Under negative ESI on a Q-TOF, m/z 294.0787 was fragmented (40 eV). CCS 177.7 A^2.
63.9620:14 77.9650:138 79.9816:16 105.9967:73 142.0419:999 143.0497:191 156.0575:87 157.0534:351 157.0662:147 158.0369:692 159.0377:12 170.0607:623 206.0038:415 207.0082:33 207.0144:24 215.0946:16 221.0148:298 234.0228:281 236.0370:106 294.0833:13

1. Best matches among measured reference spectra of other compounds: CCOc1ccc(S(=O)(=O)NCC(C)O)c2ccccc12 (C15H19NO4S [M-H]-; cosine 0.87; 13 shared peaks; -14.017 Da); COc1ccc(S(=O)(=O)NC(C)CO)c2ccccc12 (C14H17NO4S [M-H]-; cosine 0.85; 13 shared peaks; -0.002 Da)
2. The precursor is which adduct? [M-H]-
3. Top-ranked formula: C14H17NO4S
4. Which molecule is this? N-(3-hydroxypropyl)-4-methoxynaphthalene-1-sulfonamide
5. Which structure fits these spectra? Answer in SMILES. COc1ccc(S(=O)(=O)NCCCO)c2ccccc12
